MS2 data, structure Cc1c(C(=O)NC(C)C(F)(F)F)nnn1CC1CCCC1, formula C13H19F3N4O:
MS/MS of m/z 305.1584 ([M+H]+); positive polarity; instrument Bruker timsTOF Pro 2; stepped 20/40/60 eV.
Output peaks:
{{305.159, 33} {223.081, 5} {210.124, 7} {195.073, 4} {192.114, 100} {167.079, 2} {136.112, 10} {124.113, 13} {110.035, 5} {83.086, 33}}
